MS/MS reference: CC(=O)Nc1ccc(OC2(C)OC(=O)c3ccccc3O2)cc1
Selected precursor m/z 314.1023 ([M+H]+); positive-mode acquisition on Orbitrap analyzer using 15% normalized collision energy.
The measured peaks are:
272.094:7.2 194.083:2.7 163.040:16.3 152.071:19.9 121.029:100.0
